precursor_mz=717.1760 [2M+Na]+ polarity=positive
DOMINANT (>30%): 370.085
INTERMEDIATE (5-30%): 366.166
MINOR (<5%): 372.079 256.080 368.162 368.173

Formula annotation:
C16H17N3O4S
In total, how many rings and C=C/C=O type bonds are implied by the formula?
10
Which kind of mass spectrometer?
Bruker timsTOF Pro 2
Which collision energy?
stepped 20/40/60 eV
Collision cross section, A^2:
249.1
